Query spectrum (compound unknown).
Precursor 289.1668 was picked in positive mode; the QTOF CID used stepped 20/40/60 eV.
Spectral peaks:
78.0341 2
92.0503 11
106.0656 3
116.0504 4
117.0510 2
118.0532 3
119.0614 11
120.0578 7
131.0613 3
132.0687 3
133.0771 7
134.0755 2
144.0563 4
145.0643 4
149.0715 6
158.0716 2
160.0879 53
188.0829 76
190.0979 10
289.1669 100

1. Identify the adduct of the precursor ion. [M+H]+
2. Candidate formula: C15H20N4O2
3. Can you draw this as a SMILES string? C1CN(C(=O)c2cc3c(C)nn(C)c3nc2C)CC(C)O1
